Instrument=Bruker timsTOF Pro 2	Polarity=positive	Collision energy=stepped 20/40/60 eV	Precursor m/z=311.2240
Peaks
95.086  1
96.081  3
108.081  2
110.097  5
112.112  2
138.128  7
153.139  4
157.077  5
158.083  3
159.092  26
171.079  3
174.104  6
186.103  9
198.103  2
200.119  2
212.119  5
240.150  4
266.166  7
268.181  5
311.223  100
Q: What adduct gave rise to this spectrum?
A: [M+H]+
Q: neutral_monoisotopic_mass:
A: 310.2157
Q: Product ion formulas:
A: 266.166 C17H20N3+; 186.103 C11H12N3+; 174.104 C10H12N3+; 159.092 C10H11N2+; 138.128 C9H16N+
Q: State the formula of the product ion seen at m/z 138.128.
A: C9H16N+
Q: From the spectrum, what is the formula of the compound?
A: C19H26N4
Q: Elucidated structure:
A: Cc1cc2ncnc(N3CCCC4CN(C)CCC43)c2cc1C
